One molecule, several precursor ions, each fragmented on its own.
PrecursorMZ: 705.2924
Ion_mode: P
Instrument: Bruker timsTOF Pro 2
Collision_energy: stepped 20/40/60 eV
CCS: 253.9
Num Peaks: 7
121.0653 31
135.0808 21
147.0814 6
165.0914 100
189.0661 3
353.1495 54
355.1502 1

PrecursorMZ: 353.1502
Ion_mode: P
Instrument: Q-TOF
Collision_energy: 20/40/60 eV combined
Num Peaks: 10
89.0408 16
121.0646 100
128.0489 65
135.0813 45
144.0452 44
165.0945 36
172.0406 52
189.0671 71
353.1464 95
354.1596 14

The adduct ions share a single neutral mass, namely 352.1426 from 705.2924 as [2M+H]+, 352.1429 from 353.1502 as [M+H]+.
Formula	C20H20N2O4
Fragments	from the [M+H]+ precursor, 189.0671 C10H9N2O2+; 172.0406 C10H6NO2+; 135.0813 C9H11O+; 128.0489 C9H6N+; 121.0646 C8H9O+
Smiles	O=C(NC(CCO)c1ccc(OC)cc1)c1c[nH]c(=O)c2ccccc12
